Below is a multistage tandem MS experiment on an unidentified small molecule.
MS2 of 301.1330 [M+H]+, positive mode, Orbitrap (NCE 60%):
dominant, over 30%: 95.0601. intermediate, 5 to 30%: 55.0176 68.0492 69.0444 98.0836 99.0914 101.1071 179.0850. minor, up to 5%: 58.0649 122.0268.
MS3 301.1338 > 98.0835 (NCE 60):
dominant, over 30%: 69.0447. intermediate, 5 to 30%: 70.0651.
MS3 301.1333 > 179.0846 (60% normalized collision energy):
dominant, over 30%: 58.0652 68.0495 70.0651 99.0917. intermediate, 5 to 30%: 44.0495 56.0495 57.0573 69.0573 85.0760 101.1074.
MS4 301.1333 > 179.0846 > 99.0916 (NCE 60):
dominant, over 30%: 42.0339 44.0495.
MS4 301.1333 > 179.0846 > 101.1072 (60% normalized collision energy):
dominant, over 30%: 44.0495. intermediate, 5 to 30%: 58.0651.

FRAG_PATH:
C12H21N4O3S+ -(C7H11N2O3S)-> C5H10N2+
C12H21N4O3S+ -(C6H6N2O)-> C6H15N2O2S+ -(CH4O2S)-> C5H11N2+
C12H21N4O3S+ -(C6H6N2O)-> C6H15N2O2S+ -(CH2O2S)-> C5H13N2+
Chemical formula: C12H20N4O3S
Compound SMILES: CC(C(=O)N1CCCN(S(C)(=O)=O)CC1)n1cccn1
